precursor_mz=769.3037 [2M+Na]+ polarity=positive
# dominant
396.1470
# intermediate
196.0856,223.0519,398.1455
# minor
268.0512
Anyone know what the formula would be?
C18H23N5O2S
Structure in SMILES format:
CC(=O)N1CCN(C(=O)CSc2nnc(C)n2-c2ccccc2C)CC1
Instrument:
Bruker timsTOF Pro 2
Collision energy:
60 eV
CCS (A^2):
267.8
